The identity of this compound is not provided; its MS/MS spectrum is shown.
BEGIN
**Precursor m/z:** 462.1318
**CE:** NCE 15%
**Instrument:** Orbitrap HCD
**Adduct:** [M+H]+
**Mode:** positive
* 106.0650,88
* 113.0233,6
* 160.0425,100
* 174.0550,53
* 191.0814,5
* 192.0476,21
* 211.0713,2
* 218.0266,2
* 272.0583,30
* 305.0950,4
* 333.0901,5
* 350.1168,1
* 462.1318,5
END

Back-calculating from [M+H]+, 462.1318 - 1.0073 yields a neutral mass of 461.1245 Da.
Candidates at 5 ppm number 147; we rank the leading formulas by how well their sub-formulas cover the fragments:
C15H24N7O6PS -0.3 ppm, 100%
C14H20FN9O6S +0.9 ppm, 100%
C21H23N3O7S -2.5 ppm, 100%
Fragment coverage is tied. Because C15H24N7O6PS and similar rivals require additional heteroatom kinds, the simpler C21H23N3O7S is chosen (-2.5 ppm; RDBE 12).
Consistent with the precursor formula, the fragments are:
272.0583 C11H14NO5S+, loss of C10H10N2O2
192.0476 C10H10NOS+, loss of C11H14N2O6
174.0550 C10H8NO2+, loss of C11H16N2O5S
160.0425 C6H10NO2S+, loss of C15H14N2O5
106.0650 C7H8N+, loss of C14H16N2O7S
Final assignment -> Lenampicillin, C21H23N3O7S, C(OC(=O)C1N2C(=O)C(NC(=O)C(N)c3ccccc3)C2SC1(C)C)c1oc(=O)oc1C
Caveat: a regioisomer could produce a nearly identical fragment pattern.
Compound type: Beta lactams
